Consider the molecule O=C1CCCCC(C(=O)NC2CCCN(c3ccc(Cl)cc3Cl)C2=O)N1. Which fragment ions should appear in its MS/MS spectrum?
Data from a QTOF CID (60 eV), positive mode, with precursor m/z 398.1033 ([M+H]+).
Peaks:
70.067 5
84.082 7
94.066 3
95.050 2
112.076 6
164.027 6
171.972 32
173.988 3
178.043 5
179.050 4
212.003 3
214.019 100
241.030 15
Ion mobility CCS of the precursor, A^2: 192.7
